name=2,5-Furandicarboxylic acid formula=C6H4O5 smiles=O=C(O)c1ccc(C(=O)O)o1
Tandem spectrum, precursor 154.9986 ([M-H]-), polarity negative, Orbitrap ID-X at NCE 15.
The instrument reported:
67.018	4	C4H3O-
83.013	11	C4H3O2-
111.008	100	C5H3O3-
154.998	3
